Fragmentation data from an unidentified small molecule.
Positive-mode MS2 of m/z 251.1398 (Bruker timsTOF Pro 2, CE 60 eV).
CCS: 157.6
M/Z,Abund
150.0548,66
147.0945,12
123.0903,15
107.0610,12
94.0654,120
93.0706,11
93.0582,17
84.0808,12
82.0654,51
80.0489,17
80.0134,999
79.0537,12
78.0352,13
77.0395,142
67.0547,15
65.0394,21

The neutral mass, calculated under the [M+H]+ assumption, is 251.1398 - 1.0073 = 250.1325 Da.
Formula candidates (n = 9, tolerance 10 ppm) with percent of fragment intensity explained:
C10H19FN2O4 -1.4 ppm, 20%
C13H18N2O3 +3.1 ppm, 99%
C11H20F2N2S +4.0 ppm, 20%
C11H15FN6 -6.8 ppm, 95%
C7H19N6O2P +7.2 ppm, 24%
Peak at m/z 150.0548: consistent with C8H8NO2+ from C13H18N2O3, impossible for C11H15FN6.
Best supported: C13H18N2O3, mass error +3.1 ppm, RDBE 6.
The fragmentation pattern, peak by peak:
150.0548 C8H8NO2+, loss of C5H11NO
94.0654 C6H8N+, loss of C7H11NO3
82.0654 C5H8N+, loss of C8H11NO3
80.0134 C4H2NO+, loss of C9H17NO2
Explained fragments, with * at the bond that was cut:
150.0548 *C(=O)c1onc2c1CCCC2
82.0654 *N1CCC(*)(C)C1
Note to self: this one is CC1(O)CCN(C(=O)c2onc3c2CCCC3)C1, C13H18N2O3.
